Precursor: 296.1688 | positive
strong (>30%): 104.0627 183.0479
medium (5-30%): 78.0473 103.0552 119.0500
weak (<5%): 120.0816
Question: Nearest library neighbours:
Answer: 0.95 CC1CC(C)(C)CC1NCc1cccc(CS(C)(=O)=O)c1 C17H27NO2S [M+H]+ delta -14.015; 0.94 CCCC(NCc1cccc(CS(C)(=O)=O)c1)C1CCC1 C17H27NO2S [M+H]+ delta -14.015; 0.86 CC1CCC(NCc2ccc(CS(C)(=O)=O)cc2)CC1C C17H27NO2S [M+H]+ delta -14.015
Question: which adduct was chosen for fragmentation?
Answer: [M+H]+
Question: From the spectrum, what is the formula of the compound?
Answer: C16H25NO2S
Question: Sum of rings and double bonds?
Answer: 5
Question: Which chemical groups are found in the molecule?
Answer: sulfone, secondary amine, benzene ring
Question: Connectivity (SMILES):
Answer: CCC(NCc1cccc(CS(C)(=O)=O)c1)C1CCC1
Question: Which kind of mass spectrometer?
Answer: Bruker timsTOF Pro 2
Question: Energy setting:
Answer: 40 eV
Question: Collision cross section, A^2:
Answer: 169.2
